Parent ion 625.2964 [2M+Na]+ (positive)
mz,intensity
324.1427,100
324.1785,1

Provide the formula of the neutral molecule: C14H23NO6
Instrument: Bruker timsTOF Pro 2
CE: stepped 20/40/60 eV
